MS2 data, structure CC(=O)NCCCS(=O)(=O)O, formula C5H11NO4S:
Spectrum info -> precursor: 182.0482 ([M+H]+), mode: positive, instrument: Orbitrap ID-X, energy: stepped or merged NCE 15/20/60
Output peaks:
[140.0374: 100% / 182.0484: 11% / 123.0107: 10% / 41.0384: 8% / 43.0177: 8% / 58.0648: 2% / 59.0488: 2%]
